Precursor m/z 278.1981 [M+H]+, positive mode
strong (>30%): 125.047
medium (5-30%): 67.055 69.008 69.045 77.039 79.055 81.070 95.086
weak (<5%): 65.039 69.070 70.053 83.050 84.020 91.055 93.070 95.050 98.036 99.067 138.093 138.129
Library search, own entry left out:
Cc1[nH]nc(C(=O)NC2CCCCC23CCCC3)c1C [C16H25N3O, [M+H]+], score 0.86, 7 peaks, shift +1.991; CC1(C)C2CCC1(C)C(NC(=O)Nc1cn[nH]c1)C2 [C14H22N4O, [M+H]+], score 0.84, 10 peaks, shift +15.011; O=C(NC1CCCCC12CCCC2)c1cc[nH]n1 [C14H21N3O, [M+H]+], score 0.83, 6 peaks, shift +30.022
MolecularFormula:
C14H23N5O
Compound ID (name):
N-(1-methyl-1H-1,2,3-triazol-4-yl)-1-(propan-2-yl)-2-azaspiro[3.4]octane-2-carboxamide
Compound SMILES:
CC(C)C1N(C(=O)Nc2cn(C)nn2)CC12CCCC2
Instrument:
Bruker timsTOF Pro 2
Collision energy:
60 eV
Collision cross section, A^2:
169.1
